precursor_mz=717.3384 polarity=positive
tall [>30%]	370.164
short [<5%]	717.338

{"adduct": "[2M+Na]+", "formula": "C20H21N5O", "precursor_ion": "C40H42N10NaO2+", "fragments": "370.164 C20H21N5NaO+", "instrument": "Bruker timsTOF Pro 2", "collision_energy": "20/40/60 eV combined", "ccs": "266.5"}
